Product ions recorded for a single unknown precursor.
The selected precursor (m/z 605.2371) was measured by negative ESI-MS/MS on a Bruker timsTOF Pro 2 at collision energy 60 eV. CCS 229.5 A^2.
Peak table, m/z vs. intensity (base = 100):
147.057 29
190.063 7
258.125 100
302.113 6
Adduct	[2M-H]-
Formula	C15H17N3O4
Smiles	O=c1[nH]c2ccc(C(=O)N3CCCC3CC(=O)O)cc2n1C
